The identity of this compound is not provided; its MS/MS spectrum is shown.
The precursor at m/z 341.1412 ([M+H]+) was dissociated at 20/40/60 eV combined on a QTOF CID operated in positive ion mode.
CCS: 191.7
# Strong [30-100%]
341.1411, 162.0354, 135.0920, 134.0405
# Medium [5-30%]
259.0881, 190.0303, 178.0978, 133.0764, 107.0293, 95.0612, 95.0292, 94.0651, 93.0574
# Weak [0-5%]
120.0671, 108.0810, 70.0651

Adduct [M+H]+ -> M = 341.1412 - 1.0073 = 340.1339 Da
Taking C18H17FN4O2 from the 59 candidates at 10 ppm (+1.1 ppm error, RDBE 12).
What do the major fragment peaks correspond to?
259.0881 C14H12FN2O2+, loss of C4H6N2
190.0303 C10H5FNO2+, loss of C8H13N3
162.0354 C9H5FNO+, loss of C9H13N3O
135.0920 C8H11N2+, loss of C10H7FN2O2
134.0405 C8H5FN+, loss of C10H13N3O2
95.0292 C6H4F+, loss of C12H14N4O2
94.0651 C6H8N+, loss of C12H10FN3O2
The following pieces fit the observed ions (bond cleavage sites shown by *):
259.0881 *C1CCCN1C(=O)c1cc(-c2cccc(F)c2)no1
190.0303 *C(=O)c1cc(-c2cccc(F)c2)no1
162.0354 *c1cc(-c2cccc(F)c2)no1
135.0920 *CCCC(*)c1cnn(C)c1
Match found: C18H17FN4O2 / Cn1cc(C2CCCN2C(=O)c2cc(-c3cccc(F)c3)no2)cn1
